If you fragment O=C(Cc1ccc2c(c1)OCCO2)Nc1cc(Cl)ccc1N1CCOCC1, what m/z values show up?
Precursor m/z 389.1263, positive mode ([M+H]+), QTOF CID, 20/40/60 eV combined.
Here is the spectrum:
| m/z (Th) | Intensity |
| :--- | :--- |
| 149.060 | 100 |
| 389.127 | 43 |
| 123.044 | 8 |
| 213.079 | 7 |
| 121.065 | 5 |
| 77.039 | 4 |
| 105.034 | 3 |
| 91.055 | 2 |
| 93.070 | 2 |
| 222.055 | 2 |
CCS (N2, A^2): 191.1
